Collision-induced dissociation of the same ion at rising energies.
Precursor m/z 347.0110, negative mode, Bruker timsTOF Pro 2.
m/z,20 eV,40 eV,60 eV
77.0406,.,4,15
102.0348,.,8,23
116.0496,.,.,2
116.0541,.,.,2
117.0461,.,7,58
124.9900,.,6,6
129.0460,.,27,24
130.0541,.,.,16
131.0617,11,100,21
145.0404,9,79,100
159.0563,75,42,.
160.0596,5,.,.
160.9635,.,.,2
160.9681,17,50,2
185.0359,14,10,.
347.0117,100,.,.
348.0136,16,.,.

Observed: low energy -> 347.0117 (C15H9Cl2N4O2-) base peak; high energy -> 145.0404 (C8H5N2O-) base peak.
ADDUCT	[M-H]-
FRAGMENTS	185.0359 C10H5N2O2-, 160.9681 C5H3Cl2N2-, 159.0563 C9H7N2O-, 145.0404 C8H5N2O-, 131.0617 C8H7N2-, 130.0541 C8H6N2-, 129.0460 C8H5N2-, 117.0461 C7H5N2-
FORMULA	C15H10Cl2N4O2
NAME	N-(4,5-dichloropyridin-2-yl)-2-(2-oxo-1,2-dihydroquinoxalin-1-yl)acetamide
SMILES	c1nc2ccccc2n(CC(=O)Nc2cc(Cl)c(Cl)cn2)c1=O
